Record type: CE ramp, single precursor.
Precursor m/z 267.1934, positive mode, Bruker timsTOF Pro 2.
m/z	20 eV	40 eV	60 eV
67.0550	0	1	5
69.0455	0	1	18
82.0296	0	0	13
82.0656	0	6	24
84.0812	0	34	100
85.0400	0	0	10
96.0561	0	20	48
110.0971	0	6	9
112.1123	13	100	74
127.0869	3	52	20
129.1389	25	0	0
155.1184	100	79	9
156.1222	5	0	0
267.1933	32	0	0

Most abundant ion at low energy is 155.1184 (C8H15N2O+); at high energy it is 84.0812 (C5H10N+).
Q: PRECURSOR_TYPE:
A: [M+H]+
Q: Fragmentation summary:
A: 155.1184 C8H15N2O+, 129.1389 C7H17N2+, 127.0869 C6H11N2O+, 112.1123 C7H14N+, 96.0561 C4H6N3+, 84.0812 C5H10N+, 82.0656 C5H8N+, 82.0296 C4H4NO+
Q: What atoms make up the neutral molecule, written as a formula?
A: C12H22N6O
Q: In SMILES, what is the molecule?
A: CCN1CCCC1CNC(=O)NCc1ncn(C)n1
